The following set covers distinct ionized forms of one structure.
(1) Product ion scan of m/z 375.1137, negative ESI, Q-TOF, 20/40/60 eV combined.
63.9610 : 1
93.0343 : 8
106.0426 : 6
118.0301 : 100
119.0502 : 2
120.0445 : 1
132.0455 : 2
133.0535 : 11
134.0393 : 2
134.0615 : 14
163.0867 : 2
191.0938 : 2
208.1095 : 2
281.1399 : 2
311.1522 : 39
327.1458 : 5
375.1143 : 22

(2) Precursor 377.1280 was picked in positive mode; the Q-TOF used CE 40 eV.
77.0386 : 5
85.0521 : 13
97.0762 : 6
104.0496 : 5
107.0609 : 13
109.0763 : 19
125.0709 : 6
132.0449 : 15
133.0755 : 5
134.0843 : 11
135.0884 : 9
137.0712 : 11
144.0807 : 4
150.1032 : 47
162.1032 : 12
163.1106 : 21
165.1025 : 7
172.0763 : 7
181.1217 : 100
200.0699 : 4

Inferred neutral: 376.1210 from 375.1137 as [M-H]-; 376.1207 from 377.1280 as [M+H]+
FORMULA	C17H20N4O4S
FRAGMENTS	from the [M+H]+ precursor, 162.1032 C9H12N3+, 150.1032 C8H12N3+, 132.0449 C8H6NO+, 109.0763 C6H9N2+, 107.0609 C6H7N2+
SMILES	CCn1cc(C2OCCC2NS(=O)(=O)Cc2noc3ccccc23)cn1
